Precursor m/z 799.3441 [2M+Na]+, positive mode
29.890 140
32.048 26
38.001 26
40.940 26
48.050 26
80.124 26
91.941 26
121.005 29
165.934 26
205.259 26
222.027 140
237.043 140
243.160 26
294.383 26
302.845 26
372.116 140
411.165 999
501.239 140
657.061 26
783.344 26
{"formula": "C24H24N2O3", "smiles": "COc1ccc(C(=O)NCC2CC(=O)N(C)C2c2ccccc2)c2ccccc12", "name": "4-methoxy-N-[(1-methyl-5-oxo-2-phenylpyrrolidin-3-yl)methyl]naphthalene-1-carboxamide", "instrument": "Bruker timsTOF Pro 2", "collision_energy": "20 eV", "ccs": "247.3"}
